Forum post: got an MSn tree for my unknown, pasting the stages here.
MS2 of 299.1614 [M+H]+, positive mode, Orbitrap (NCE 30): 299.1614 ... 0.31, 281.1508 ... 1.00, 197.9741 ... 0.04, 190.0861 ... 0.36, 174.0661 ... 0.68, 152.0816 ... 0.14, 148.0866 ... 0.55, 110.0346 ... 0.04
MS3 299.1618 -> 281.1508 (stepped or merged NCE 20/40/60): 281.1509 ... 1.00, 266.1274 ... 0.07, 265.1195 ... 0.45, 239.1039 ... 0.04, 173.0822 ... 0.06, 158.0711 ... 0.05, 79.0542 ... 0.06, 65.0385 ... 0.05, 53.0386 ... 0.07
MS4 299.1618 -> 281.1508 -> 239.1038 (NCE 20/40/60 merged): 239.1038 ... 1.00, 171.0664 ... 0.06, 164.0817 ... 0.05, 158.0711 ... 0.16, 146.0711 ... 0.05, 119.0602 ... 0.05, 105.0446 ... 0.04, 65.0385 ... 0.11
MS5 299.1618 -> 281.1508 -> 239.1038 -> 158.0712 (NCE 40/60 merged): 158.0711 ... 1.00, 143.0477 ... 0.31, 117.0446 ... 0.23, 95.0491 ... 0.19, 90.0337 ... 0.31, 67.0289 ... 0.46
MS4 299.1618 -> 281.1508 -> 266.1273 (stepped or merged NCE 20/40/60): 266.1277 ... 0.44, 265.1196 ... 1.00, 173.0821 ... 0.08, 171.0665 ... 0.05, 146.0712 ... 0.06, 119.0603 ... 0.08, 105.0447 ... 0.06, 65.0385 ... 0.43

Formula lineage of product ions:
C15H19N6O+ -(H2O)-> C15H17N6+ -(C3H6)-> C12H11N6+ -(C3H3N3)-> C9H8N3+
C15H19N6O+ -(H2O)-> C15H17N6+ -(CH3)-> C14H14N6+
Which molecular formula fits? C15H18N6O. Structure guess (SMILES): Cc1nn(C)c2ncc(C(=O)Nc3cc(C(C)C)[nH]n3)cc12.
